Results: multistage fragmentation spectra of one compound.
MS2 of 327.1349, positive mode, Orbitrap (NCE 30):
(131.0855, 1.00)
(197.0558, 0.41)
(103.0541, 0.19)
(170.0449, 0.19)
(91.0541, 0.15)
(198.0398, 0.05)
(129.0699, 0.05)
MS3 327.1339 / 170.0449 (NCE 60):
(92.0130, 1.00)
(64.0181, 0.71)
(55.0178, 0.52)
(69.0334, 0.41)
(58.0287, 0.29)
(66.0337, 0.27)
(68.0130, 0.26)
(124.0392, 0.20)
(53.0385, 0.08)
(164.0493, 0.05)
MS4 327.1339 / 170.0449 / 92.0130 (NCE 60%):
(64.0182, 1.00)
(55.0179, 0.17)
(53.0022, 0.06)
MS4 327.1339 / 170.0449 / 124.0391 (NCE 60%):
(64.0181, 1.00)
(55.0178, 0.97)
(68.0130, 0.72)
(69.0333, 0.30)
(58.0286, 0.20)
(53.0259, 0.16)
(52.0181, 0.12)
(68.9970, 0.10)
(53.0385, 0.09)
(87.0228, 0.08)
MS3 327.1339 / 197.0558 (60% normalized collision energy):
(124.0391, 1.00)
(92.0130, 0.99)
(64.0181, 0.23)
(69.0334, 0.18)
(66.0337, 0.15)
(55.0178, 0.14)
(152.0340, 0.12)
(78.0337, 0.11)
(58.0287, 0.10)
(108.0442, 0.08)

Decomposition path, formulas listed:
C18H19N2O4+, minus C10H10 gives C8H9N2O4+
Question: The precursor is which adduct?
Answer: [M+H]+
Question: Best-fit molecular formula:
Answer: C18H18N2O4
Question: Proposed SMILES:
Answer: COc1cc(C(=O)O)nc(C(=O)NCC2(c3ccccc3)CC2)c1
